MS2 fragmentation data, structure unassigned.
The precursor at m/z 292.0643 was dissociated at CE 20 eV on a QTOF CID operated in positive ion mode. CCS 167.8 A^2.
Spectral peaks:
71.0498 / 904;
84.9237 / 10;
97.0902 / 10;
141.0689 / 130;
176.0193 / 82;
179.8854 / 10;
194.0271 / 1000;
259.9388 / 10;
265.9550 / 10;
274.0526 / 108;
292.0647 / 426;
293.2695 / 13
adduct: [M+H]+
formula: C14H13NO4S
smiles: O=C(O)c1cc2cc(NC(=O)C3CCCO3)ccc2s1
